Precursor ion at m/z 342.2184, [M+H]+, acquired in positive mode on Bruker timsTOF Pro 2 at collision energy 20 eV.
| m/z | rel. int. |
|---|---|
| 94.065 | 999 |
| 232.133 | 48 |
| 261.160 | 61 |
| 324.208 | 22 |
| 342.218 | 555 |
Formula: C20H27N3O2
Groups: amide; alcohol; tertiary amine; benzene ring; piperidine
Smiles: Cn1cccc1CNC(=O)CC1(O)CCCN(Cc2ccccc2)C1
